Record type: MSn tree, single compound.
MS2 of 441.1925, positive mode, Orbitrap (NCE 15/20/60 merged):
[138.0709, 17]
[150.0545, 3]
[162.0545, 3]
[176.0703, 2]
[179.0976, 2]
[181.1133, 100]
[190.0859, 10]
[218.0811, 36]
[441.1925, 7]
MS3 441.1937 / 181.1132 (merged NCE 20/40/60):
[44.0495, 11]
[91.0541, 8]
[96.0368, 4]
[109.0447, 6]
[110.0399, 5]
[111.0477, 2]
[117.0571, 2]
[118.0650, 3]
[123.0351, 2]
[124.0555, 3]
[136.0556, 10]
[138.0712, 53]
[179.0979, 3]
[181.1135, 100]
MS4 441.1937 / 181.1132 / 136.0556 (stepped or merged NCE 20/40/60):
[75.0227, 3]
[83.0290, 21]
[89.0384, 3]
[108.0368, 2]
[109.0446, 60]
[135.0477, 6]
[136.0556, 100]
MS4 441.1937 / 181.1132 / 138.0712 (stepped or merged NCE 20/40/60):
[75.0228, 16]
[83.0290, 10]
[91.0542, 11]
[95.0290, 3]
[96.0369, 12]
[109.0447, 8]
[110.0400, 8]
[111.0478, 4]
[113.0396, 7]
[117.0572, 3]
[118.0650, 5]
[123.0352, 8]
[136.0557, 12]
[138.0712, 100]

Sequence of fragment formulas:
C23H26FN4O4+, minus C13H12N2O4 gives C10H14FN2+, minus C2H7N gives C8H7FN+
C23H26FN4O4+, minus C13H12N2O4 gives C10H14FN2+, minus C2H5N gives C8H9FN+
{"adduct": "[M+H]+", "formula": "C23H25FN4O4", "smiles": "O=C(NC1CC(=O)N(c2ccc3c(c2)OCCO3)C1)N1CCN(c2ccc(F)cc2)CC1"}
